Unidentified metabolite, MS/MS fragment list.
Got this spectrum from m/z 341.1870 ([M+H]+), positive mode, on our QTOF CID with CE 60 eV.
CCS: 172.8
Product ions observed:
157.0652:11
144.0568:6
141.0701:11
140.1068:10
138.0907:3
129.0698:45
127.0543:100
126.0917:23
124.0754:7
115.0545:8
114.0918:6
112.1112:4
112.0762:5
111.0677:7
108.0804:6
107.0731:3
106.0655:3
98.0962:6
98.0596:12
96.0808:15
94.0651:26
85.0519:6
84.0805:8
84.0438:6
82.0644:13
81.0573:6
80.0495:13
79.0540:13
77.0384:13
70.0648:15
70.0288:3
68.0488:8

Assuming [M+H]+, subtracting the adduct gives 341.1870 - 1.0073 = 340.1797 Da for the neutral.
10 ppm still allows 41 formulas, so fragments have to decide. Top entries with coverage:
C13H24N8OS +1.0 ppm, 100%
C20H24N2O3 +3.0 ppm, 100%
C14H25N6O2P +6.1 ppm, 100%
Tied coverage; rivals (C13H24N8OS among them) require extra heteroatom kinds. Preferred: C20H24N2O3, +3.0 ppm, RDBE 10.
Product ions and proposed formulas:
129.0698 C10H9+, loss of C10H16N2O3
127.0543 C10H7+, loss of C10H18N2O3
126.0917 C7H12NO+, loss of C13H13NO2
96.0808 C6H10N+, loss of C14H15NO3
94.0651 C6H8N+, loss of C14H17NO3
So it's C1CC1N1CCOC(CNC(=O)COc2ccc3ccccc3c2)C1, which fits C20H24N2O3.
Heads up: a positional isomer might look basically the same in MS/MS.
